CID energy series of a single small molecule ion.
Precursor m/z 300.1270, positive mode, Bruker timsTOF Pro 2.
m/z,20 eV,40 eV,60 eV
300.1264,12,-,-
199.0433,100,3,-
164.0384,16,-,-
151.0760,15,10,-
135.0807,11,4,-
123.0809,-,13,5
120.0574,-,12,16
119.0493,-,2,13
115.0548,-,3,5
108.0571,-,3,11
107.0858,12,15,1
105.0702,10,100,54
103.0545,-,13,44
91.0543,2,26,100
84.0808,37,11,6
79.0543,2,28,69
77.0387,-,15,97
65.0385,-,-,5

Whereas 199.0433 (C9H11O3S+) is the most intense fragment under gentle conditions, 91.0543 (C7H7+) prevails under harsh ones.
Adduct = [M+H]+
Fragments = 199.0433 C9H11O3S+; 164.0384 C5H10NO3S+; 135.0807 C9H11O+; 123.0809 C8H11O+; 120.0574 C8H8O+; 119.0493 C8H7O+; 107.0858 C8H11+; 105.0702 C8H9+
Formula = C14H21NO4S
Smiles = COc1cc(C)c(C)cc1S(=O)(=O)NCC1CCCO1
